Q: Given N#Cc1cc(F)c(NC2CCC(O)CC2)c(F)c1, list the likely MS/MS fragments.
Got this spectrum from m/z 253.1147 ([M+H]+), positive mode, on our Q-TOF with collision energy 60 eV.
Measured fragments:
77.0425 [30%]
79.0549 [29%]
101.0177 [30%]
108.0250 [100%]
128.0317 [26%]
CCS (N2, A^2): 161.8
